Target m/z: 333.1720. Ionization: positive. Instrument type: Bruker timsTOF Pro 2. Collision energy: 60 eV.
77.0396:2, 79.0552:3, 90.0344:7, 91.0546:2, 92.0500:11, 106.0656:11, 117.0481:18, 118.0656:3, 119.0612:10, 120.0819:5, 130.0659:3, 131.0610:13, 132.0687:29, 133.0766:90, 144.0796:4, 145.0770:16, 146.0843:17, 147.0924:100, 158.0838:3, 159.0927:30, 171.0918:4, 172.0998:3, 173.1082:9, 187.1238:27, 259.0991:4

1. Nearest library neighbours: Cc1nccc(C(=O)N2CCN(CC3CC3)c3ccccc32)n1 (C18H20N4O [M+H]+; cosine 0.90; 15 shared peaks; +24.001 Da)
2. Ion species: [M+H]+
3. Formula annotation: C20H20N4O
4. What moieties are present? amide, aniline nitrogen, nitrile, benzene ring, pyridine
5. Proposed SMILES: Cc1nc(C(=O)N2CCN(CC3CC3)c3ccccc32)ccc1C#N
6. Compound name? 6-[4-(cyclopropylmethyl)-1,2,3,4-tetrahydroquinoxaline-1-carbonyl]-2-methylpyridine-3-carbonitrile
